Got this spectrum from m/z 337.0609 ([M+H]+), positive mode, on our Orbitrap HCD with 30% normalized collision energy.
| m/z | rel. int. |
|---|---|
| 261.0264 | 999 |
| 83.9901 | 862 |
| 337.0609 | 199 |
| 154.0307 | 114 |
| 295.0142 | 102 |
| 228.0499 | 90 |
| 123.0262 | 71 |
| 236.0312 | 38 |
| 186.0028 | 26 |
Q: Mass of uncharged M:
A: 336.0537
Q: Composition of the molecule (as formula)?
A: C14H16N4S3
Q: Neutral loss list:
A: C3H6 (propene) to 295.0142
Q: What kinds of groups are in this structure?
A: thioether, benzene ring
Q: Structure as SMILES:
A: CC(C)SCc1nnc2sc(CSc3ccccc3)nn12
